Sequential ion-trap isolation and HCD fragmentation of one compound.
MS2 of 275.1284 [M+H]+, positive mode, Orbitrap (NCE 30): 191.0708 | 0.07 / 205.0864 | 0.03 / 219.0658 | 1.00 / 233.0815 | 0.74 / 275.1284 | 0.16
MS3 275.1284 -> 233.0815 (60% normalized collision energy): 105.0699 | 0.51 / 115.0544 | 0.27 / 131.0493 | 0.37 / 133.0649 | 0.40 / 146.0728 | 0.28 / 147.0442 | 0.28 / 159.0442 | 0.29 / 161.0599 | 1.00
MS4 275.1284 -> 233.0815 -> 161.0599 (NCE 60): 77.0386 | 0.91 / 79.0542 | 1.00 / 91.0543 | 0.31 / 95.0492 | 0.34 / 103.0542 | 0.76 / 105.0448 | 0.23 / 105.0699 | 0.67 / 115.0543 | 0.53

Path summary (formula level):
C16H19O4+ -(C3H6)-> C13H13O4+ -(C3H4O2)-> C10H9O2+
Question: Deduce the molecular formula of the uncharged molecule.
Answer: C16H18O4
Question: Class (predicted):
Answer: Phenylpropanoids and polyketides > Coumarins and derivatives
Question: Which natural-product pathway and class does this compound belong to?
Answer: Shikimates and Phenylpropanoids; Coumarins
Question: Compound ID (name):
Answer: Rutacultin
Question: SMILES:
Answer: C=CC(C)(C)c1cc2cc(OC)c(OC)cc2oc1=O
